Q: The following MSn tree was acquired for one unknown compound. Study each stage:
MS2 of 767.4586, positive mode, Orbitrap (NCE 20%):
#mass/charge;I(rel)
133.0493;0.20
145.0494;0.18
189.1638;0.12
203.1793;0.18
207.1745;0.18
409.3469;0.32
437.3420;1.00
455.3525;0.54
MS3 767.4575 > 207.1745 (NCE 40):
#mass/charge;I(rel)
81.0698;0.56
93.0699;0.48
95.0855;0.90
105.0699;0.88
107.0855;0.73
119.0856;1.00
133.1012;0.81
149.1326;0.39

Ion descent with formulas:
C41H67O13+ -(C27H44O12)-> C14H23O+
1. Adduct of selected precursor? [M+H]+
2. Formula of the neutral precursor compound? C41H66O13
3. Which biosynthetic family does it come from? Terpenoids; Triterpenoids
4. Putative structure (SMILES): CC1(C)CCC2(C(=O)O)CCC3(C)C(=CCC4C5(C)CCC(OC6OCC(O)C(O)C6OC6OC(CO)C(O)C(O)C6O)C(C)(CO)C5CCC43C)C2C1
5. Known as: Cauloside C
6. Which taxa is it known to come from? Hedera taurica, Caulophyllum thalictroides, Caulophyllum robustum, among others
